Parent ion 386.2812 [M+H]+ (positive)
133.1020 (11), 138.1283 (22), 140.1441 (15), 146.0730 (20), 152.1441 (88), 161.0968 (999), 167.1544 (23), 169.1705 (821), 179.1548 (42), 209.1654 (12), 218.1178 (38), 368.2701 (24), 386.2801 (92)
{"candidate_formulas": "C14H37FN7O2P (+2.3 ppm), C23H35N3O2 (+2.6 ppm), C12H35N9O5 (-5.7 ppm), C18H35F4N3O (+6.0 ppm), C18H33F2N7 (-6.8 ppm); 23 CHNOPSFCl formulas within 10 ppm", "formula": "C23H35N3O2", "fragments": "218.1178 C13H16NO2+, 179.1548 C11H19N2+, 169.1705 C10H21N2+, 161.0968 C11H13O+, 152.1441 C10H18N+", "smiles": "CC(C)(C)c1ccc(C(=O)NCC(=O)N2CCC(C3CCN(C)CC3)C2)cc1", "instrument": "Bruker timsTOF Pro 2", "collision_energy": "40 eV", "ccs": "197.3"}
